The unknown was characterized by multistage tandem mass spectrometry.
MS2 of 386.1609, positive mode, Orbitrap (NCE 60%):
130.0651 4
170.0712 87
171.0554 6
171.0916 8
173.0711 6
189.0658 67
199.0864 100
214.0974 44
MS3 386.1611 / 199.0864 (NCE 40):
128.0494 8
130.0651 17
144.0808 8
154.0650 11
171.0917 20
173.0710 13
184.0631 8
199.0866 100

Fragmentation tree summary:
C22H20N5O2+, minus C10H9N3O gives C12H11N2O+
Question: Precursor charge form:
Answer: [M+H]+
Question: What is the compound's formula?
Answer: C22H19N5O2
Question: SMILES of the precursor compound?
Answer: O=C(NCCn1nc(-c2ccccc2)ccc1=O)c1cc(-c2ccccc2)n[nH]1
